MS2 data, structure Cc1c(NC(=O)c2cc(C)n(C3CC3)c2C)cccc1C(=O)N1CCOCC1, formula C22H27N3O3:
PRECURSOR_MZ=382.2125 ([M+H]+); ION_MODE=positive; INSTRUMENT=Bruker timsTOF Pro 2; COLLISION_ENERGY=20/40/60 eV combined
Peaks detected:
mz,intensity
77.039,4
91.054,5
94.065,10
95.073,10
120.045,6
121.053,7
121.089,6
134.097,4
136.113,100
162.092,94
295.144,24
382.213,49
CCS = 203.8
